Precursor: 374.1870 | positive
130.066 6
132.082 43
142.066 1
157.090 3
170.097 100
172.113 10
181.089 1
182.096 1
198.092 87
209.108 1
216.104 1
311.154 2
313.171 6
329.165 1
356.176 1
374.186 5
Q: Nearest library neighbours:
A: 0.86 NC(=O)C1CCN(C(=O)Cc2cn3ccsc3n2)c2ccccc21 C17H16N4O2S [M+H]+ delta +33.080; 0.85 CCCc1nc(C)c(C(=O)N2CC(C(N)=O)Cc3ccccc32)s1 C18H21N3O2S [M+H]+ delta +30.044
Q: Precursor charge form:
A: [M+H]+
Q: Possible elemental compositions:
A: C14H25FN7O2P (+1.6 ppm), C23H23N3O2 (+1.9 ppm), C15H33ClFN3S2 (+2.4 ppm); 68 CHNOPSFCl formulas within 10 ppm
Q: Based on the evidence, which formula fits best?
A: C23H23N3O2
Q: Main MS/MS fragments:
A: 198.092 C13H12NO+; 170.097 C12H12N+; 132.082 C9H10N+
Q: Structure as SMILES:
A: Cc1nc2ccccc2c(C)c1CC(=O)N1Cc2ccccc2CC1C(N)=O
Q: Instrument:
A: Bruker timsTOF Pro 2
Q: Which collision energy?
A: 40 eV
Q: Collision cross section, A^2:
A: 192.1
